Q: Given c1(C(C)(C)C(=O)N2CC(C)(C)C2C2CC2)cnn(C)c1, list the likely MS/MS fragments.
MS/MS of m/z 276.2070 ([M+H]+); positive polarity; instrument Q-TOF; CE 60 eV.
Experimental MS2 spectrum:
mz | INTENSITY | label
---: | ---: | ---:
123.092 | 1.00 | C7H11N2+
95.061 | 0.63 | 
83.061 | 0.59 | C4H7N2+
82.065 | 0.17 | C5H8N+
80.049 | 0.14 | C5H6N+
81.057 | 0.11 | C5H7N+
96.080 | 0.08 | C6H10N+
107.061 | 0.07 | C6H7N2+
109.077 | 0.04 | C6H9N2+
108.069 | 0.04 | C6H8N2+
79.054 | 0.04 | C6H7+
67.042 | 0.03 | C4H5N+
